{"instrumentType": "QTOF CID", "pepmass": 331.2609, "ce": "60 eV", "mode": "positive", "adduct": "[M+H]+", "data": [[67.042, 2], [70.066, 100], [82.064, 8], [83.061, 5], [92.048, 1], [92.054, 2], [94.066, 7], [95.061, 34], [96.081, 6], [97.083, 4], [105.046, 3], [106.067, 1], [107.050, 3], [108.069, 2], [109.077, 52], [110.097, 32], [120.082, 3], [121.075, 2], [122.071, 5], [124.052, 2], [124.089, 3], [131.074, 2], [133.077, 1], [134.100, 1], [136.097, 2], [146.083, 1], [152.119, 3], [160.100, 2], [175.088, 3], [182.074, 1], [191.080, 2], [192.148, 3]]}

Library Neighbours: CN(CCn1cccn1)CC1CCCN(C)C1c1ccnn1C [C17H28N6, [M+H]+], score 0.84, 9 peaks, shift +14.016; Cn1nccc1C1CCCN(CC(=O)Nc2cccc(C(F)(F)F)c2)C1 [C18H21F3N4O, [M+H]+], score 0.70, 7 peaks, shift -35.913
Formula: C18H30N6
Fragments: 110.097 C7H12N+; 109.077 C6H9N2+; 96.081 C6H10N+; 95.061 C5H7N2+; 94.066 C6H8N+; 83.061 C4H7N2+; 82.064 C5H8N+; 70.066 C4H8N+
Smiles: Cc1cnn(CCN(C)CC2CCCN(C)C2c2ccnn2C)c1
